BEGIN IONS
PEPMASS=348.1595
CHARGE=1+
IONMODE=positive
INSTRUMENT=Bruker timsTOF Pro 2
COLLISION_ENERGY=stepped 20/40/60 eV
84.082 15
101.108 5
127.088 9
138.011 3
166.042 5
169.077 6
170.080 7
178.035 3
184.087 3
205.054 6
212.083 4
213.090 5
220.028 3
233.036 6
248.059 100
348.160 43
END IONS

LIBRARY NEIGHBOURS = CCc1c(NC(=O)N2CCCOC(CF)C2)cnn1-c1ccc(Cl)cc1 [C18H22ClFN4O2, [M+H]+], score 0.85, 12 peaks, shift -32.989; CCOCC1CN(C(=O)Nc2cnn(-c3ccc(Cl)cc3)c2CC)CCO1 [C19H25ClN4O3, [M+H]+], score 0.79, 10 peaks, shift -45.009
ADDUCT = [M+H]+
FORMULA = C17H22ClN5O
RDBE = 9
NAME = N-[1-(2-chlorophenyl)-5-ethyl-1H-pyrazol-4-yl]-3-(dimethylamino)azetidine-1-carboxamide
SMILES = CCc1c(NC(=O)N2CC(N(C)C)C2)cnn1-c1ccccc1Cl
